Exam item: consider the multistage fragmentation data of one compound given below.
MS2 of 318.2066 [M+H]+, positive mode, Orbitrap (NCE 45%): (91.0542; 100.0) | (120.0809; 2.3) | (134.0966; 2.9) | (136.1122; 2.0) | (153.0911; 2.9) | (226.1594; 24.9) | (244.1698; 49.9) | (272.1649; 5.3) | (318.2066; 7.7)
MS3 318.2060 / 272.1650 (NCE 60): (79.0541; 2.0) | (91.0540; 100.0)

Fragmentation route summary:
C19H28NO3+, minus C2H6O gives C17H22NO2+
{"formula": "C19H27NO3", "smiles": "c1cccc(CN2CCC3CC(O)CCC3(C(=O)OCC)C2)c1", "name": "ethyl 2-benzyl-6-hydroxyoctahydro-8a(1H)-isoquinolinecarboxylate"}
